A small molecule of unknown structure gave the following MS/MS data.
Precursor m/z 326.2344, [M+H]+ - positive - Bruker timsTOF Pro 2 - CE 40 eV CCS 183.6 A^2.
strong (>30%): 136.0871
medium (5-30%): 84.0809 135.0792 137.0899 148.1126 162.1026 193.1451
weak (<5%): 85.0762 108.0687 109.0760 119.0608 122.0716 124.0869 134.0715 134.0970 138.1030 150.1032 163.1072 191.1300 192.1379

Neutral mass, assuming [M+H]+: 326.2344 - 1.0073 = 325.2271 Da.
My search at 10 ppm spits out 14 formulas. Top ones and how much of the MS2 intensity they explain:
C19H27N5 +1.5 ppm, 96%
C16H28FN5O -2.0 ppm, 96%
C16H31N5S -8.9 ppm, 96%
Coverage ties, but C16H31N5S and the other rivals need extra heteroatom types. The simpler C19H27N5 is right (+1.5 ppm; RDBE 9).
Main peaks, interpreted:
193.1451 C10H17N4+, loss of C9H11N
162.1026 C9H12N3+, loss of C10H16N2
150.1032 C8H12N3+, loss of C11H16N2
148.1126 C10H14N+, loss of C9H14N4
136.0871 C7H10N3+, loss of C12H18N2
135.0792 C7H9N3+, loss of C12H19N2
84.0809 C5H10N+, loss of C14H18N4
Record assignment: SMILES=c1cccc(N(CC)Cc2cnc(N3CCN(C)CC3)nc2)c1C; formula=C19H27N5
